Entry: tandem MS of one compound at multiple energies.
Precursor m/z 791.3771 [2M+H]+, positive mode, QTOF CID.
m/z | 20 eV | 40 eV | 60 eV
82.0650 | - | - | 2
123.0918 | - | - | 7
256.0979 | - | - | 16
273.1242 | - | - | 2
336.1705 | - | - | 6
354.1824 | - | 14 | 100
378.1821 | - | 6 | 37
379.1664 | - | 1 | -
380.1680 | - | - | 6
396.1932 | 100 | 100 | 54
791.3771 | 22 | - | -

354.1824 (C20H24N3O3+) becomes the base peak at high energy, while 396.1932 (C22H26N3O4+) holds that role at low energy.
- Interpreted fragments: 396.1932 C22H26N3O4+; 378.1821 C22H24N3O3+; 354.1824 C20H24N3O3+; 256.0979 C15H14NO3+
- Neutral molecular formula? C22H25N3O4
- Canonical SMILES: C1CCCCC1N1C(=O)c2ccc(C(=O)N3C4CCC3CC(=O)NC4)cc2C1=O
